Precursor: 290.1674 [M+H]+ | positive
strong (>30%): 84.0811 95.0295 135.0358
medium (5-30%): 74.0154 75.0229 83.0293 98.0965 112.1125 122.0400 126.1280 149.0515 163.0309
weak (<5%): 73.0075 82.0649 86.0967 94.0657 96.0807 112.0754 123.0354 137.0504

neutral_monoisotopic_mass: 289.1590. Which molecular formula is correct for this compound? C16H20FN3O. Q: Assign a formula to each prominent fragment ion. 163.0309 C8H4FN2O+; 149.0515 C8H6FN2+; 135.0358 C7H4FN2+; 112.1125 C7H14N+; 98.0965 C6H12N+; 95.0295 C6H4F+; 84.0811 C5H10N+; 75.0229 C6H3+. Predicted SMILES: CCCN1CCCC(c2nc(-c3ccc(F)cc3)no2)C1. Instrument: Bruker timsTOF Pro 2. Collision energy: 60 eV.
